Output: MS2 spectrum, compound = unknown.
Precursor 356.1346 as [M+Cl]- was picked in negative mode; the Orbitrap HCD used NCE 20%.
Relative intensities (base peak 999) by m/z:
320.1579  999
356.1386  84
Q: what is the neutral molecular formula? C17H21F2N3O
Enter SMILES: c1(C)cc(C(F)F)nn1CC(=O)Nc1ccc(C(C)CC)cc1
Annotated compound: N-(4-sec-butylphenyl)-2-[3-(difluoromethyl)-5-methyl-1H-pyrazol-1-yl]acetamide
